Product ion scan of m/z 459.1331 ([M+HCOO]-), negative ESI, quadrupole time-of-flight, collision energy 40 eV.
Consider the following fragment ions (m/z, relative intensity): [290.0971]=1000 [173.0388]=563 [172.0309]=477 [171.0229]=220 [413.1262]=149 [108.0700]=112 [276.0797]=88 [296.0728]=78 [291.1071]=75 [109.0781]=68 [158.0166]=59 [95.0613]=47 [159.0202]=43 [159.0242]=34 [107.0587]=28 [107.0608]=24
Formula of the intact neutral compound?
C20H22N4O4S
Can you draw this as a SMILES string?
Cc1nn(CC(=O)NCc2ccco2)c(C)c1S(=O)(=O)N1CCc2ccccc21
